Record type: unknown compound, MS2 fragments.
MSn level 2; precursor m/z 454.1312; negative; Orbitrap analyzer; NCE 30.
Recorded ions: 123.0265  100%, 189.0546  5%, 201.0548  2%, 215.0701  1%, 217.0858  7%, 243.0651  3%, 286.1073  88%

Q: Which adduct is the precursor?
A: [M-H]-
Q: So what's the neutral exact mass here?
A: 455.1403
Q: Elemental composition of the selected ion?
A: C24H24NO6S-
Q: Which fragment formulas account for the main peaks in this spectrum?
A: 286.1073 C16H16NO4-; 217.0858 C13H13O3-; 189.0546 C11H9O3-; 123.0265 C7H7S-
Q: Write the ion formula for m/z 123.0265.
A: C7H7S-
Q: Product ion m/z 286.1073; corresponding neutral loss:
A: C8H8O2S
Q: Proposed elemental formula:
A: C24H25NO6S
Q: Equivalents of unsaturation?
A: 13
Q: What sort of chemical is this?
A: Carboxylic acids and derivatives
Q: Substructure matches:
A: carboxylic acid; amide; phenol; thioether; benzene ring
Q: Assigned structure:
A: Cc1c(CCC(=O)NC(CSCc2ccccc2)C(=O)O)c(=O)oc2c(C)c(O)ccc12
Q: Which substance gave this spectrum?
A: EiM07-29140
